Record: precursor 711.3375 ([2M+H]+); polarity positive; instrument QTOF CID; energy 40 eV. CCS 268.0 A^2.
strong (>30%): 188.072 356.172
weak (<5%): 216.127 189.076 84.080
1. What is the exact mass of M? 355.1644
2. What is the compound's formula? C18H21N5O3
3. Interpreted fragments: 356.172 C18H22N5O3+; 188.072 C11H10NO2+
4. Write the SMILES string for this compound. CC1(C)C(=O)Nc2ccc(C(=O)N3CCCCC3c3nc(=O)[nH][nH]3)cc21
